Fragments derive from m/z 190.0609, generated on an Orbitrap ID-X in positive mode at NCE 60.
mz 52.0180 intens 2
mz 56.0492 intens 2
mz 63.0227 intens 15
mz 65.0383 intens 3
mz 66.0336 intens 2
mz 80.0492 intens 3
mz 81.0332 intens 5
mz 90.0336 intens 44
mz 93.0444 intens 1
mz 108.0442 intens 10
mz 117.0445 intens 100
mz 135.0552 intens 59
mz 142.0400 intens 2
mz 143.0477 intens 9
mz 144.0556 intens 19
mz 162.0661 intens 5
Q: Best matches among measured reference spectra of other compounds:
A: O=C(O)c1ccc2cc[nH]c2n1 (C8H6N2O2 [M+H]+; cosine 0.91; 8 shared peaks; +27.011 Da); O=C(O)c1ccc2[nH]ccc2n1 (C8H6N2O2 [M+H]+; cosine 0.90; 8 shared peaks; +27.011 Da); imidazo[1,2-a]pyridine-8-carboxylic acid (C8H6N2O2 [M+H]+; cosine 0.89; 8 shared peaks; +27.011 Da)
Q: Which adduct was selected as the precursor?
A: [M+H]+
Q: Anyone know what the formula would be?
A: C9H7N3O2
Q: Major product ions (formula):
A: 162.0661 C8H8N3O+, 144.0556 C8H6N3+, 143.0477 C8H5N3+, 108.0442 C6H6NO+, 90.0336 C6H4N+, 80.0492 C5H6N+, 63.0227 C5H3+
Q: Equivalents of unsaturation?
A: 8
Q: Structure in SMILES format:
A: O=C(O)c1cccc(-n2cccn2)n1
